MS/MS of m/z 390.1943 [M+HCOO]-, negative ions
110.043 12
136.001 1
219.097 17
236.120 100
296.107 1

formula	C18H24FN5O
fragments	236.120 C12H15FN3O-, 110.043 C6H5FN-
smiles	Cc1n[nH]c(C)c1CNC(=O)NC1CCCN(c2ccccc2F)C1
instrument	Bruker timsTOF Pro 2
collision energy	40 eV
ccs	199.1
